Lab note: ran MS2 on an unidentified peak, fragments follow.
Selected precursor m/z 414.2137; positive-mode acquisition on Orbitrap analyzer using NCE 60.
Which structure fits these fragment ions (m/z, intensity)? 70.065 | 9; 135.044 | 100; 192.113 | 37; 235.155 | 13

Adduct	[M+H]+
Formula	C21H27N5O4
Smiles	Cn1nc(C2CCN(CC(=O)NCc3ccc4c(c3)OCO4)CC2)n(C2CC2)c1=O
